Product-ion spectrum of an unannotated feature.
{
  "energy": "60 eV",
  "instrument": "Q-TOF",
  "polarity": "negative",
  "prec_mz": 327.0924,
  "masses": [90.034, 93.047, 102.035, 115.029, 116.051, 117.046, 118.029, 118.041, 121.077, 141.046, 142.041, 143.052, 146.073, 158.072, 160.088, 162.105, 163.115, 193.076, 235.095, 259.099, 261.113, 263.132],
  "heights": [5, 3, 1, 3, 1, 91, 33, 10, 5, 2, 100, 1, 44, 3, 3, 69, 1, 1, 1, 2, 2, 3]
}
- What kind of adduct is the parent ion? [M-H]-
- Molecular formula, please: C16H16N4O2S
- Groups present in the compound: nitrile, sulfonamide, benzene ring, pyrimidine
- Putative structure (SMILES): Cc1nc(NS(=O)(=O)c2ccc(C#N)cc2)nc2c1CCCC2
